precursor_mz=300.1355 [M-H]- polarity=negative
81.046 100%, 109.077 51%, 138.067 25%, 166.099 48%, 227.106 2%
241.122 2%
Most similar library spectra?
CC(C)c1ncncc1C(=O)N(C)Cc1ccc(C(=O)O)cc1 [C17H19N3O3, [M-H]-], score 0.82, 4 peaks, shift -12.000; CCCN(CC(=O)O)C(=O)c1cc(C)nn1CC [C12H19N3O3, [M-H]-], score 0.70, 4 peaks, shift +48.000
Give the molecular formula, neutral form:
C16H19N3O3
Main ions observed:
166.099 C8H12N3O-; 138.067 C6H8N3O-; 109.077 C6H9N2-; 81.046 C4H5N2-
What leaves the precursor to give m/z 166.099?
C8H6O2
Structure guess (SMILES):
CCn1nc(C)cc1C(=O)N(C)Cc1ccc(C(=O)O)cc1
What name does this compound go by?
4-{[1-(1-ethyl-3-methyl-1H-pyrazol-5-yl)-N-methylformamido]methyl}benzoic acid
Instrument:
Bruker timsTOF Pro 2
CE:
40 eV
CCS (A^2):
186.2
